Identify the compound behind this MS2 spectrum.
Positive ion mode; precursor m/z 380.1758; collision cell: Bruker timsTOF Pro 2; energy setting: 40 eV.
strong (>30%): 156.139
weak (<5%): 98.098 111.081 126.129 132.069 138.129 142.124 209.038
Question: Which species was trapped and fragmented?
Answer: [M+H]+
Question: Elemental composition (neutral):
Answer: C17H25N5O3S
Question: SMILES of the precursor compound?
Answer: CCC1(CO)CCCN(Cc2nnnn2-c2ccc(S(C)(=O)=O)cc2)C1
Question: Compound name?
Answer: (3-ethyl-1-{[1-(4-methanesulfonylphenyl)-1H-1,2,3,4-tetrazol-5-yl]methyl}piperidin-3-yl)methanol
